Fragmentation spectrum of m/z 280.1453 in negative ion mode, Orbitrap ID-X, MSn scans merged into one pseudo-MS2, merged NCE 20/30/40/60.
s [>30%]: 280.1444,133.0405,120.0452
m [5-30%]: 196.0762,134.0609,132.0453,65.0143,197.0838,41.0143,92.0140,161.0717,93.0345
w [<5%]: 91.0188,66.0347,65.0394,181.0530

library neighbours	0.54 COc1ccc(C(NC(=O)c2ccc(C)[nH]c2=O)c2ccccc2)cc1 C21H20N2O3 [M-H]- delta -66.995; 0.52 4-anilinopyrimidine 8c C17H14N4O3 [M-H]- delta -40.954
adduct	[M-H]-
formula	C17H19N3O
fragments	197.0838 C13H11NO-; 196.0762 C13H10NO-; 132.0453 C8H6NO-; 120.0452 C7H6NO-; 41.0143 CHN2-
class	Amines
smiles	Cc1ccc(N(CC2=NCCN2)c2cccc(O)c2)cc1
name	phentolamine
